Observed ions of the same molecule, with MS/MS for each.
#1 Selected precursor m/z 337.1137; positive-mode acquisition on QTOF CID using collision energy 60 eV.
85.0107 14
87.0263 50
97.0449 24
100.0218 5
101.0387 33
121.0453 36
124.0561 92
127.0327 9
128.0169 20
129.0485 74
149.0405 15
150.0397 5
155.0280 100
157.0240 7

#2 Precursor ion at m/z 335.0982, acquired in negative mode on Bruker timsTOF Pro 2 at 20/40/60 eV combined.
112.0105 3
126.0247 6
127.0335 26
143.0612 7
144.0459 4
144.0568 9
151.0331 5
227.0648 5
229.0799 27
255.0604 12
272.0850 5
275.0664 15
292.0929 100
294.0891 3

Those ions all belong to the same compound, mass 336.1064 from 337.1137 as [M+H]+, 336.1055 from 335.0982 as [M-H]-.
1. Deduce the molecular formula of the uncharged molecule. C15H17FN4O2S
2. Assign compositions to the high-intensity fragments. from the [M-H]- precursor, 292.0929 C14H15FN3OS-; 275.0664 C14H12FN2OS-; 229.0799 C13H13N2S-; 143.0612 C9H7N2-; 127.0335 C5H7N2S-
3. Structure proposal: Cc1nc(NC(=O)CC(NC(N)=O)c2ccccc2F)sc1C
